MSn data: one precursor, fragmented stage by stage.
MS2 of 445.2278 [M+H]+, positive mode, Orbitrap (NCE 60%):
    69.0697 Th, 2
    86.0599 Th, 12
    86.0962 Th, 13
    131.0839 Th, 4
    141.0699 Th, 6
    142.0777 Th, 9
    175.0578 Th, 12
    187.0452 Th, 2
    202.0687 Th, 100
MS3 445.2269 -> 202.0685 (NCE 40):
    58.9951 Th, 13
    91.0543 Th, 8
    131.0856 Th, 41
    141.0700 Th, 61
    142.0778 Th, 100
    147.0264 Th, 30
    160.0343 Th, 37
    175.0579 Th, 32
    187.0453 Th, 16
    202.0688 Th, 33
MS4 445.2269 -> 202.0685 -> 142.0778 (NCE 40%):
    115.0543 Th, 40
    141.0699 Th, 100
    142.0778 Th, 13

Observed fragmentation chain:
C23H33N4O3S+ -(C11H21N3O3)-> C12H12NS+
{"formula": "C23H32N4O3S", "smiles": "Cc1ncsc1-c1ccc(C(C)NC(=O)C2CC(O)CN2C(=O)C(N)C(C)(C)C)cc1", "name": "E3 ligase Ligand 1A"}
